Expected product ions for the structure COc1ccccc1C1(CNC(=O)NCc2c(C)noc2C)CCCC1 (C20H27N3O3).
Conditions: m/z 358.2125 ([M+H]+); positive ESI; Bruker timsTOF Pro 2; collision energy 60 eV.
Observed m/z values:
65.0388[3] C5H5+; 68.0498[6] C4H6N+; 77.0389[6] C6H5+; 79.0545[2] C6H7+; 81.0700[4] C6H9+; 91.0549[100] C7H7+; 93.0705[7] C7H9+; 98.0607[10] C5H8NO+; 110.0610[2] C6H8NO+; 121.0654[24] C8H9O+;
135.0449[10]
CCS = 178.3
